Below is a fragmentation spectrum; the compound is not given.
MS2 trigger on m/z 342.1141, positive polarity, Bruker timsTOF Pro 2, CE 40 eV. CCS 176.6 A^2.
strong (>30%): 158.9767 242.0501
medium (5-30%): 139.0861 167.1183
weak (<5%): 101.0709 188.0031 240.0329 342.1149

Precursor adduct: [M+H]+
Looking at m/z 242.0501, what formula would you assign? C12H14Cl2N+
Elemental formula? C16H21Cl2N3O
Equivalents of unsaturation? 7
Groups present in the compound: tertiary amine, urea, benzene ring, piperidine, aryl chloride
Compound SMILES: O=C1NCCCN1C1CCN(Cc2cc(Cl)cc(Cl)c2)CC1
Proper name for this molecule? 1-{1-[(3,5-dichlorophenyl)methyl]piperidin-4-yl}-1,3-diazinan-2-one
